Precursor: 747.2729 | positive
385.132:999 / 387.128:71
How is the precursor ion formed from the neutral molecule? [2M+Na]+. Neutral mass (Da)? 362.1413. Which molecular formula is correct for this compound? C17H22N4O3S. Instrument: Bruker timsTOF Pro 2. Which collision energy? 40 eV. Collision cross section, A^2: 265.0.
